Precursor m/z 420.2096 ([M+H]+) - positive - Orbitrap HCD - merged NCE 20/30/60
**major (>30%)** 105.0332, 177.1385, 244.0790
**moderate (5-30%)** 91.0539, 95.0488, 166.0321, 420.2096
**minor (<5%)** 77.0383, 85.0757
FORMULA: C25H29N3OS
GROUPS: amide, tertiary amine, benzene ring, piperazine, thiophene
SMILES: CCc1cc(CN2CCN(Cc3ccccc3)CC2)c(NC(=O)c2ccccc2)s1
